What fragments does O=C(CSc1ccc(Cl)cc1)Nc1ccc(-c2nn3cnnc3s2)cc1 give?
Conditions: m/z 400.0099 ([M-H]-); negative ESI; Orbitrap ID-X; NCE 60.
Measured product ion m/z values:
large, > 30 %	98.989,142.972
medium, 5–30 %	57.975,117.045,143.024,156.988,158.035
small, ≤ 5 %	99.997,134.006,182.967,227.037
